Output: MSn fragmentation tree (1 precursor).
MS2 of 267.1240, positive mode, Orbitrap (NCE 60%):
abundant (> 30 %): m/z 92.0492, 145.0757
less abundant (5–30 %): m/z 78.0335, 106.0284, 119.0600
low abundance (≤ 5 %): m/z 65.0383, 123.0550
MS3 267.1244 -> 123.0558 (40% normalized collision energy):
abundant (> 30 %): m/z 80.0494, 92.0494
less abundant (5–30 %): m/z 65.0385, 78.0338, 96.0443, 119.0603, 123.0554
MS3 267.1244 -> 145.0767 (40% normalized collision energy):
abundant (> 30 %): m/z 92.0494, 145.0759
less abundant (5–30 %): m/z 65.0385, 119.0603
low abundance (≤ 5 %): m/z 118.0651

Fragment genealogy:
C15H15N4O+ -(C9H8N2)-> C6H7N2O+
C15H15N4O+ -(C6H6N2O)-> C9H9N2+
- Adduct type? [M+H]+
- Determine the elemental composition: C15H14N4O
- Which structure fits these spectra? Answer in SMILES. n1c(C(C)NC(=O)c2cccnc2)[nH]c2ccccc12
